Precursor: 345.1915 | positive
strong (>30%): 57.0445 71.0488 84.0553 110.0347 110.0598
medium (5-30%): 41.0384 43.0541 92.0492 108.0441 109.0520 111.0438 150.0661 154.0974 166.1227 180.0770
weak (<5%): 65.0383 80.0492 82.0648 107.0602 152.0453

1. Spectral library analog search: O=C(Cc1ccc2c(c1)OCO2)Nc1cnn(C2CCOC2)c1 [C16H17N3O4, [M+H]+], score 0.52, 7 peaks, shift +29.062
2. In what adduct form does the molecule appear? [M+H]+
3. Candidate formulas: C10H28N6O5S (+0.1 ppm), C18H24N4O3 (-1.8 ppm), C11H21FN10O2 (+2.7 ppm), C15H30F2O4S (+2.7 ppm); 23 CHNOPSFCl formulas within 5 ppm
4. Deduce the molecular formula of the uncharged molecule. C18H24N4O3
5. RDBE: 9
6. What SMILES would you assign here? CCCCOc1ccc(NC(=O)Nc2cnn(C3CCOC3)c2)cc1
7. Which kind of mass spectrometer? Orbitrap ID-X
8. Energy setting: NCE 60%
